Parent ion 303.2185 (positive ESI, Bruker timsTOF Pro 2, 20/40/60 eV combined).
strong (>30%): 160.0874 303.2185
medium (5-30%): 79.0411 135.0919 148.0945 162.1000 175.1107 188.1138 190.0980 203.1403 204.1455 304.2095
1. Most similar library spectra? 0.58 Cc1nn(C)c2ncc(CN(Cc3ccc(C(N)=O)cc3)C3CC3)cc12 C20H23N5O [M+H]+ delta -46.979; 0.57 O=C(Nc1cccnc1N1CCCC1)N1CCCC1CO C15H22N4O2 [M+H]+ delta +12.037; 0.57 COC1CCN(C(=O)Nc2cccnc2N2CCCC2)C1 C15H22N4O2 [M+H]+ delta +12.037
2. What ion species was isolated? [M+H]+
3. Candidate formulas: C17H26N4O (+1.9 ppm), C14H27FN4O2 (-1.9 ppm), C17H34S2 (+3.4 ppm), C15H31N2O2P (-3.6 ppm); 9 CHNOPSFCl formulas within 10 ppm
4. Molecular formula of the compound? C17H26N4O
5. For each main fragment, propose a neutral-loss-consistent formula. 160.0874 C9H10N3+; 135.0919 C8H11N2+; 79.0411 C5H5N+
6. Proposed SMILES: Cc1cc(N2CCCC2CN2CCOCC2)nc(C2CC2)n1
7. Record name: 4-{[1-(2-cyclopropyl-6-methylpyrimidin-4-yl)pyrrolidin-2-yl]methyl}morpholine
